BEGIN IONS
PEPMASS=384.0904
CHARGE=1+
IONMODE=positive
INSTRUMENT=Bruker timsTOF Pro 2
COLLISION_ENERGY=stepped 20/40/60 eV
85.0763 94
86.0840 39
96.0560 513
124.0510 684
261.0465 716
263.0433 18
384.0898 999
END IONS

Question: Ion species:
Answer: [M+H]+
Question: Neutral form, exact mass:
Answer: 383.0819
Question: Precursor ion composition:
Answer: C15H19ClN5O3S+
Question: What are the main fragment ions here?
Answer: 261.0465 C10H14ClN2O2S+; 124.0510 C5H6N3O+; 96.0560 C4H6N3+
Question: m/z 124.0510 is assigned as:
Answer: C5H6N3O+
Question: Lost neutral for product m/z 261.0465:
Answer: C5H5N3O
Question: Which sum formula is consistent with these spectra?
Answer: C15H18ClN5O3S
Question: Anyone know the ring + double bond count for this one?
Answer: 9
Question: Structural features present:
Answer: amide; sulfonamide; benzene ring; piperazine; aryl chloride
Question: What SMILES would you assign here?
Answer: O=C(CCc1nnc[nH]1)N1CCN(S(=O)(=O)c2ccc(Cl)cc2)CC1
Question: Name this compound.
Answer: 1-[4-(4-chlorobenzenesulfonyl)piperazin-1-yl]-3-(4H-1,2,4-triazol-3-yl)propan-1-one
